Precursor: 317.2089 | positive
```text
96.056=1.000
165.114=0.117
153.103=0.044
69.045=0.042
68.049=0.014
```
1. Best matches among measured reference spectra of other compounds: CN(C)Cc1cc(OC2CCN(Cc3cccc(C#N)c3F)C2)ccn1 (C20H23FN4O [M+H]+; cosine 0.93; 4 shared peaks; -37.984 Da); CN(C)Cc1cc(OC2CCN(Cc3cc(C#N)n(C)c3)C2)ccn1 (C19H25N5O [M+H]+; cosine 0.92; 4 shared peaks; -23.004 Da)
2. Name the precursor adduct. [M+H]+
3. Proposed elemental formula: C16H24N6O
4. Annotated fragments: 165.114 C8H13N4+; 153.103 C8H13N2O+; 96.056 C4H6N3+
5. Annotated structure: CN(C)Cc1cc(OC2CCN(Cc3cnn(C)n3)C2)ccn1
6. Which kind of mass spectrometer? Bruker timsTOF Pro 2
7. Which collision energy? 40 eV
8. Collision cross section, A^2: 180.1
